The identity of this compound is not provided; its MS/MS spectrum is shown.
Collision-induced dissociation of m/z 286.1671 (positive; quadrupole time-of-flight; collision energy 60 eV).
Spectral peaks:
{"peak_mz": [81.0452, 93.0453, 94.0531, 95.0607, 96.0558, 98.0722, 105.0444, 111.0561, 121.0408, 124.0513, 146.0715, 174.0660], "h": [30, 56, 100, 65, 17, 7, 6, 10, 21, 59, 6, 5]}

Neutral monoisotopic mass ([M+H]+): 286.1671 - 1.0073 = 285.1598 Da
The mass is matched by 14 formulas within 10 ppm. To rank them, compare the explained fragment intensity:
C15H19N5O +3.0 ppm, 100%
C12H20FN5O2 -1.0 ppm, 97%
C13H24N3O2P -2.8 ppm, 97%
C12H23N5OS -8.8 ppm, 97%
C14H24ClN3O -3.4 ppm, 90%
Preferred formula C15H19N5O -- +3.0 ppm, RDBE 9, strongest fragment support.
Product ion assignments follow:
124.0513 C5H6N3O+, loss of C10H14N2
121.0408 C6H5N2O+, loss of C9H15N3
96.0558 C4H6N3+, loss of C11H14N2O
95.0607 C5H7N2+, loss of C10H13N3O
94.0531 C5H6N2+, loss of C10H14N3O
93.0453 C5H5N2+, loss of C10H15N3O
81.0452 C4H5N2+, loss of C11H15N3O
Interpreted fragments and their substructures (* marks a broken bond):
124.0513 *C(=O)Nc1cnn(*)c1C
121.0408 *C(=O)c1ccnnc1C
96.0558 *Nc1cnn(*)c1C
95.0607 *c1ccnnc1C
Result: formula C15H19N5O, SMILES Cc1nnccc1C(=O)Nc1cnn(C2CCCC2)c1C
